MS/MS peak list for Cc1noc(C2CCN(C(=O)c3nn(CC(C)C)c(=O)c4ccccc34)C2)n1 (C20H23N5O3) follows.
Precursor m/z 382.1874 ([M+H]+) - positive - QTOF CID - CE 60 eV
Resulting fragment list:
{"mz": [130.029,145.040,102.034,90.034,117.045,173.035,89.039], "intensity": [100,58,35,33,25,6,3], "annotation": ["C8H4NO+","C8H5N2O+","","","C7H5N2+","C9H5N2O2+",""]}
